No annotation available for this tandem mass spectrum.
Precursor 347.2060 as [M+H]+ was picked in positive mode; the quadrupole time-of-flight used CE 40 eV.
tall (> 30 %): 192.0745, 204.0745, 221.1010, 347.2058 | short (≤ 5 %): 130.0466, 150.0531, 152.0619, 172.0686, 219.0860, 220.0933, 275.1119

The [M+H]+ assignment implies a neutral mass of 347.2060 - 1.0073 = 346.1987 Da.
Formula: C16H25F3N4O, +2.0 ppm, RDBE 5 (one of 31 candidates at 10 ppm).
Taking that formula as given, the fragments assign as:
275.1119 C11H14F3N4O+, loss of C5H12
221.1010 C8H12F3N4+, loss of C8H14O
204.0745 C8H9F3N3+, loss of C8H17NO
192.0745 C7H9F3N3+, loss of C9H17NO
172.0686 C7H8F2N3+, loss of C9H18FNO
Substructures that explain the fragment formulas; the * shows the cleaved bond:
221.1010 *NCc1nnc2n1CCC(C(F)(F)F)C2
204.0745 *Cc1nnc2n1CCC(C(F)(F)F)C2
192.0745 *c1nnc2n1CCC(C(F)(F)F)C2
So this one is 2-ethyl-N-{[7-(trifluoromethyl)-5H,6H,7H,8H-[1,2,4]triazolo[4,3-a]pyridin-3-yl]methyl}hexanamide, C16H25F3N4O, with SMILES CCCCC(CC)C(=O)NCc1nnc2n1CCC(C(F)(F)F)C2.
